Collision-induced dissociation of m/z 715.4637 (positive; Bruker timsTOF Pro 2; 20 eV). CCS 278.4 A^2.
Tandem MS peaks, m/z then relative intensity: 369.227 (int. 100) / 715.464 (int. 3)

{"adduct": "[2M+Na]+", "formula": "C19H30N4O2", "precursor_ion": "C38H60N8NaO4+"}
